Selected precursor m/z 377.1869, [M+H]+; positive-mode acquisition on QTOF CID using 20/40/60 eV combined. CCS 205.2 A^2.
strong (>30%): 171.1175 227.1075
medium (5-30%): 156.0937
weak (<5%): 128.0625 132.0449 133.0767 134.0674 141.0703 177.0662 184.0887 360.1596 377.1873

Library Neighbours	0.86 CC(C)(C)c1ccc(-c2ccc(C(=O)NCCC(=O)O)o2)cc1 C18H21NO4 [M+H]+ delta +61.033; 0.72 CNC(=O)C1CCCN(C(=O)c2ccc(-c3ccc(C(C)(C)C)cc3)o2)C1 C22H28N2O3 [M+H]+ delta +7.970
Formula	C23H24N2O3
Smiles	C(N)(=O)Cc1ccccc1NC(=O)c1ccc(-c2ccc(C(C)(C)C)cc2)o1
Name	5-(4-tert-butylphenyl)-N-[2-(carbamoylmethyl)phenyl]furan-2-carboxamide
